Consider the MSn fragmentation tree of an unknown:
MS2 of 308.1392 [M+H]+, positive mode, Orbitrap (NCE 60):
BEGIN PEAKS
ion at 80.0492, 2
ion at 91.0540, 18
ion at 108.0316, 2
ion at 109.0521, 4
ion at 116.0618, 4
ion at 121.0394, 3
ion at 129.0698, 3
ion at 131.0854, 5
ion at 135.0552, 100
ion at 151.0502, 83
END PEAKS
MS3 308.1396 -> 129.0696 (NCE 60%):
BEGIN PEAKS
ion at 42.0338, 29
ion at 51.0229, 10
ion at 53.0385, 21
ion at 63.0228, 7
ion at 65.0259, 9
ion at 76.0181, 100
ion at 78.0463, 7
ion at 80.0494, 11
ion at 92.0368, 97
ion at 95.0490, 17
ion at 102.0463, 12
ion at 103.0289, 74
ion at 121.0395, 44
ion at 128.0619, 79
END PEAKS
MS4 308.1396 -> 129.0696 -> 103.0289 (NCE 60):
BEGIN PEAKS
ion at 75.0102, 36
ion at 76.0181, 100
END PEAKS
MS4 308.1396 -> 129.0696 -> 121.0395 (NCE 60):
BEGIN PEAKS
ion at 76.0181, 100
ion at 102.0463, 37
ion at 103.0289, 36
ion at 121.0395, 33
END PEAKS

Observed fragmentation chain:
C18H18N3O2+ -(C8H9N3O2)-> C10H9+
{"formula": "C18H17N3O2", "smiles": "c1cccc(C(c2nc(-c3ccn(C)c(=O)c3)no2)C2CC2)c1"}
